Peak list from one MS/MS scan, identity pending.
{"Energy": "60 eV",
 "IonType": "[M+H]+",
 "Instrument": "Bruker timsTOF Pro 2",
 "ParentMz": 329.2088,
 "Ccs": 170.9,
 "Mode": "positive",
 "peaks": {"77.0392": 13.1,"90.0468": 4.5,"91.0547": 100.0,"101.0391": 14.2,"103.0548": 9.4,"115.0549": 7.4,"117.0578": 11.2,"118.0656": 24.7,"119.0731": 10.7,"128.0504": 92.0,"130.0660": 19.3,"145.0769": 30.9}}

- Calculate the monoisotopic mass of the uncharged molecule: 328.2012
- State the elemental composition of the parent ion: C17H25N6O+
- Peak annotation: 145.0769 C9H9N2+; 128.0504 C9H6N+; 91.0547 C7H7+
- Calculated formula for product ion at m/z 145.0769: C9H9N2+
- The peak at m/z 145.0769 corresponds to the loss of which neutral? C8H16N4O
- Diagnostic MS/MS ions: 91.0547 = benzyl/tropylium; 77.0392 = phenyl
- Determine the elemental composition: C17H24N6O
- Rings/DBs: 9
- Substructures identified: amide, tertiary amine, benzene ring, piperidine
- Any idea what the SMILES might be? c1(CNC(=O)Cn2cnnn2)ccc(CN2CCC(C)CC2)cc1
- Proposed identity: N-({4-[(4-methylpiperidin-1-yl)methyl]phenyl}methyl)-2-(1H-1,2,3,4-tetrazol-1-yl)acetamide
